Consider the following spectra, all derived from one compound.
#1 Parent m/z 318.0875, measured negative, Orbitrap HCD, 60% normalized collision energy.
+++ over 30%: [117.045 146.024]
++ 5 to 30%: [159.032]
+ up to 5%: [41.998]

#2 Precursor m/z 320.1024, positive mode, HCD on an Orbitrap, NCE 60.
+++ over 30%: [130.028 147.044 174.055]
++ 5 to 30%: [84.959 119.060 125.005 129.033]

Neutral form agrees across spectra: 319.0948 from 318.0875 as [M-H]-; 319.0951 from 320.1024 as [M+H]+.
1. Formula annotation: C18H13N3O3
2. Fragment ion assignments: from the [M-H]- precursor, 159.032 C9H5NO2-; 146.024 C8H4NO2-; 117.045 C7H5N2-
3. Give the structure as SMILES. CC(C(=O)Nc1ccccc1C#N)N1C(=O)c2ccccc2C1=O
